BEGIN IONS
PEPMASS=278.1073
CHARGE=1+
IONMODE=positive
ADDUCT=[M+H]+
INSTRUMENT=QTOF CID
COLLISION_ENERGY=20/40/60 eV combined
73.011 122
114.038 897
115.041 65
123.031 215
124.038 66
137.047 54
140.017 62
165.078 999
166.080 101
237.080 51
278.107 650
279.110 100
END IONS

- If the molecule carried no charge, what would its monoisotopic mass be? 277.0997
- Precursor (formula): C12H16N5OS+
- Fragment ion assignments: 165.078 C7H9N4O+, 140.017 C6H6NOS+, 137.047 C5H5N4O+, 123.031 C4H3N4O+, 114.038 C5H8NS+
- Label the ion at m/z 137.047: C5H5N4O+
- Product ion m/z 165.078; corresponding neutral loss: C5H7NS
- What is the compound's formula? C12H15N5OS
- Elucidated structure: Cc1nc(C)c(C(=O)Nc2nnc3n2CCCC3)s1
